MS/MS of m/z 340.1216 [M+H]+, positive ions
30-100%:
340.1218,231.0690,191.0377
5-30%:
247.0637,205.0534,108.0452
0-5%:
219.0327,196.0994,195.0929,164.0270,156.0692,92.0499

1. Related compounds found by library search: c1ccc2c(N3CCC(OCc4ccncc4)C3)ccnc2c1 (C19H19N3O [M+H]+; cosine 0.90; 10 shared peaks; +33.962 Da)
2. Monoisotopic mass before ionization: 339.1138
3. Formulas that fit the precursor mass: C19H18ClN3O (+1.4 ppm), C16H19ClFN3O2 (-1.9 ppm), C9H18FN7O4S (+5.4 ppm), C16H18FNO6 (+7.4 ppm); 65 CHNOPSFCl formulas within 10 ppm
4. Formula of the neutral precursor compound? C19H18ClN3O
5. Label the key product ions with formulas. 247.0637 C13H12ClN2O+, 231.0690 C13H12ClN2+, 205.0534 C11H10ClN2+, 191.0377 C10H8ClN2+, 108.0452 C6H6NO+
6. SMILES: Clc1ccc2nccc(N3CCC(OCc4ccncc4)C3)c2c1
7. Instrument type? Bruker timsTOF Pro 2
8. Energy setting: 40 eV
9. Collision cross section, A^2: 170.4
